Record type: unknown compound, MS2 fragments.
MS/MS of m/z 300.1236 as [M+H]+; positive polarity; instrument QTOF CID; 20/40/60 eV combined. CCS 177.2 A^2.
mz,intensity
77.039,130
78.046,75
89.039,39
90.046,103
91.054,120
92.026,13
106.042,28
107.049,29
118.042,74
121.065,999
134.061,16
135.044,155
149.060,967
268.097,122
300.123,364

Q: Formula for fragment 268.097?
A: C16H14NO3+
Q: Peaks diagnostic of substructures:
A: 135.044 = methylenedioxybenzyl or methoxybenzoyl, 91.054 = benzyl/tropylium, 77.039 = phenyl
Q: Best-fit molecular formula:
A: C17H17NO4
Q: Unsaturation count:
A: 10
Q: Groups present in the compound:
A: ester; amide; methoxy; benzene ring
Q: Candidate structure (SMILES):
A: COC(=O)c1ccc(CNC(=O)c2cccc(OC)c2)cc1
